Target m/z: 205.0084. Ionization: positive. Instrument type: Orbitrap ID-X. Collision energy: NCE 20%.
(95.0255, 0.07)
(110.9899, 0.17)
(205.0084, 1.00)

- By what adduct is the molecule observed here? [M+H]+
- Which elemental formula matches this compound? C7H9O3PS
- Key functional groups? carboxylic acid; thiophene
- Structure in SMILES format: CP(C)(=O)c1ccc(C(=O)O)s1
